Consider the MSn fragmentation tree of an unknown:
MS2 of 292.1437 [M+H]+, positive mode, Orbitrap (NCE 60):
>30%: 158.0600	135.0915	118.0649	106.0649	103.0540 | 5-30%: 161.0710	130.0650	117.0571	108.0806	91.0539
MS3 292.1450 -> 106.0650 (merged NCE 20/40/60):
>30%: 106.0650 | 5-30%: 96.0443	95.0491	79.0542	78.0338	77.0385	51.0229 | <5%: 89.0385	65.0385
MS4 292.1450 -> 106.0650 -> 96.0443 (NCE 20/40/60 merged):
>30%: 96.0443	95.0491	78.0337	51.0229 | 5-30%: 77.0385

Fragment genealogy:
C18H18N3O+ -(C11H10N2O)-> C7H8N+
{"formula": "C18H17N3O", "smiles": "Cc1cccc2cc(C(=O)N3CCc4ncccc4C3)[nH]c12"}
